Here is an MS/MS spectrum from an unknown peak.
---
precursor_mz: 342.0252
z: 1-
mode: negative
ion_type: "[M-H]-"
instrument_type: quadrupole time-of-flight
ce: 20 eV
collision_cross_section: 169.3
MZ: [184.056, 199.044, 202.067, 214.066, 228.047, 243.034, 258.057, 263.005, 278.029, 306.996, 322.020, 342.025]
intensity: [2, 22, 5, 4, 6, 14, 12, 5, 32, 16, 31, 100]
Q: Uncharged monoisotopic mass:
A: 343.0326
Q: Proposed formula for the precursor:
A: C14H10F2NO5S-
Q: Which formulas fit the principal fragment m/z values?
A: 322.020 C14H9FNO5S-; 306.996 C13H6FNO5S-; 278.029 C13H9FNO3S-
Q: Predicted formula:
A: C14H11F2NO5S
Q: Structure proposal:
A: c1(OC)cc(F)cc(F)c1S(=O)(=O)Nc1ccc(C(=O)O)cc1
Q: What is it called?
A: 4-(2,4-difluoro-6-methoxybenzenesulfonamido)benzoic acid
